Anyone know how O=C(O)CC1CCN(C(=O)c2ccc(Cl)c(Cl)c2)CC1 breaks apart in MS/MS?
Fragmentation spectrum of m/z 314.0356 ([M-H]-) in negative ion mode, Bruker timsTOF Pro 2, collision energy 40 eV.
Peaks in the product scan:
95.0510 87
96.0453 146
108.0454 30
124.0778 146
144.9618 999
234.0648 25
270.0454 61
